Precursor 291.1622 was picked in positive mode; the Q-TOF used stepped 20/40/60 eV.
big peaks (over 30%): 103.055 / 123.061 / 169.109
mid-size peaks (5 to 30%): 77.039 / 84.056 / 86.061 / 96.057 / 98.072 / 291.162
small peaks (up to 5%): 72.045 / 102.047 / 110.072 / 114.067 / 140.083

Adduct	[M+H]+
Formula	C15H19FN4O
Smiles	n1cn(C)c(C2CN(C(C)c3ccccc3F)CCO2)n1
